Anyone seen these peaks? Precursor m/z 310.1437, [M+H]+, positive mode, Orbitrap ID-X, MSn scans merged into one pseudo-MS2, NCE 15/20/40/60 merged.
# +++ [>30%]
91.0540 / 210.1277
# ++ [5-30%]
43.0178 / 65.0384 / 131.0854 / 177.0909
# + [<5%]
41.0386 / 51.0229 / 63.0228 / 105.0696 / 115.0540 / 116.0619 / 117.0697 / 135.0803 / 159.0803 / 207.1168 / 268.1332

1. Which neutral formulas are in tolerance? C19H19NO3 (-0.2 ppm), C12H19N7OS (-2.4 ppm), C12H16FN7O2 (+4.8 ppm); 18 CHNOPSFCl formulas within 5 ppm
2. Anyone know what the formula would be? C19H19NO3
3. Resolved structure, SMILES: CC(=O)OC1C(=O)N(Cc2ccccc2)C1c1ccc(C)cc1
